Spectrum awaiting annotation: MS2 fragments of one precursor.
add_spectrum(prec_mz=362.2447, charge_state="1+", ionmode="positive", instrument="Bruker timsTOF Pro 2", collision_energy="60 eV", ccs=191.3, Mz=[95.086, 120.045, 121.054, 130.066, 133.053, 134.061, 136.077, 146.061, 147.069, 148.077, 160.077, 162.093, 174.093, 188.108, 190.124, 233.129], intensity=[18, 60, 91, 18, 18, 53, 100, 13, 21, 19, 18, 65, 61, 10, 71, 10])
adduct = [M+H]+
formula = C20H31N3O3
rdbe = 7
smiles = COc1ccccc1N1CCC(NC(=O)NCC2CCCC(O)C2)CC1
